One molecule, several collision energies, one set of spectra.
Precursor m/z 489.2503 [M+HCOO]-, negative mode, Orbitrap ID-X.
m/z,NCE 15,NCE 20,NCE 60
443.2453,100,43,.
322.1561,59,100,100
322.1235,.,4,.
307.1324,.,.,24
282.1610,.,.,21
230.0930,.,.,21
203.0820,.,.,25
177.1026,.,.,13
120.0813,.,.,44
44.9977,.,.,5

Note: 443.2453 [C27H31N4O2-] is the top peak at low CE, replaced by 322.1561 [C19H20N3O2-] once the energy is high.
- Give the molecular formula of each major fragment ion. 443.2453 C27H31N4O2-; 322.1561 C19H20N3O2-; 282.1610 C17H20N3O-; 230.0930 C12H12N3O2-; 203.0820 C11H11N2O2-; 177.1026 C10H13N2O-; 120.0813 C8H10N-
- Based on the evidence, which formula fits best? C27H32N4O2
- Top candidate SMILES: Cc1ccc(NC(=O)Cn2c(C(C)C)nc3c(c2=O)CN(Cc2ccccc2)CC3)cc1C
